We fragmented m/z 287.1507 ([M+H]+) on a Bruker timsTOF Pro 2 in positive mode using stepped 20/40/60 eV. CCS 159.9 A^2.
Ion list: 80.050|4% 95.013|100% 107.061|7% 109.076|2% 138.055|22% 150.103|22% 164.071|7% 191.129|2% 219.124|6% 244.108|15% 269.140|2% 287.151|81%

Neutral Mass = 286.1430
Precursor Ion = C15H19N4O2+
Fragments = 150.103 C8H12N3+; 138.055 C7H8NO2+; 95.013 C5H3O2+
Formula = C15H18N4O2
Rdbe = 9
Groups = amide, aniline nitrogen, piperazine, furan
Smiles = Cc1cnc(C)c(N2CCN(C(=O)c3ccco3)CC2)n1
Name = 3-[4-(furan-2-carbonyl)piperazin-1-yl]-2,5-dimethylpyrazine
